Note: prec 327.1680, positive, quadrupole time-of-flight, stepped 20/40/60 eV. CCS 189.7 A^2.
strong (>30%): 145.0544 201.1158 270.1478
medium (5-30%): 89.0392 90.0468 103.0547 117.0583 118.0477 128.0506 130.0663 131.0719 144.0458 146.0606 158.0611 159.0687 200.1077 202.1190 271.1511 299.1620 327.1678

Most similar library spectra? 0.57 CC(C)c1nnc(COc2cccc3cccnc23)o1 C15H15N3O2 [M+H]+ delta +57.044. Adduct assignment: [M+H]+. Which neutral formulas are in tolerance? C15H18N8O (+1.1 ppm), C11H23FN4O6 (+1.7 ppm), C19H25ClF2 (-1.7 ppm), C14H23ClN6O (-4.5 ppm), C19H22N2O3 (-7.1 ppm); 39 CHNOPSFCl formulas within 10 ppm. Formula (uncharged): C15H18N8O. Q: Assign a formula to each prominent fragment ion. 201.1158 C11H13N4+; 159.0687 C8H7N4+; 89.0392 C7H5+. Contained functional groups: amide; benzene ring. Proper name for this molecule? N-(2-methylpropyl)-N-[(1H-1,2,3,4-tetrazol-5-yl)methyl]-4-(1H-1,2,3-triazol-1-yl)benzamide. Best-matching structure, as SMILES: CC(C)CN(Cc1nnn[nH]1)C(=O)c1ccc(-n2ccnn2)cc1.
